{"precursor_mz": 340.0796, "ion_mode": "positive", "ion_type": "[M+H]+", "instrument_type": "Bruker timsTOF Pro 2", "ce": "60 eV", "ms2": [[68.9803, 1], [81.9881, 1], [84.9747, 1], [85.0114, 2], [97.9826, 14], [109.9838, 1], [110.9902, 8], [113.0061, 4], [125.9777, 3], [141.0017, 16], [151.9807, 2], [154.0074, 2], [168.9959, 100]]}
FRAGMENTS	168.9959 C7H5O3S+, 141.0017 C6H5O2S+, 113.0061 C5H5OS+, 110.9902 C5H3OS+, 97.9826 C2N3S+
FORMULA	C14H17N3O3S2
GROUPS	ester; amide; methoxy; thiophene
SMILES	CCC(CC)c1nnc(NC(=O)c2ccc(C(=O)OC)s2)s1
